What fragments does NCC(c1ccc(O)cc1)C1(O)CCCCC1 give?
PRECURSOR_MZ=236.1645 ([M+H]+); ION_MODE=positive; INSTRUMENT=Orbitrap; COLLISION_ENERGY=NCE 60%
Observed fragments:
**over 30%** 107.0489 [C7H7O+]	133.0647 [C9H9O+]
**5 to 30%** 105.0697 [C8H9+]	79.0539 [C6H7+]	81.0696 [C6H9+]	145.0648 [C10H9O+]	159.0805 [C11H11O+]	91.0540 [C7H7+]
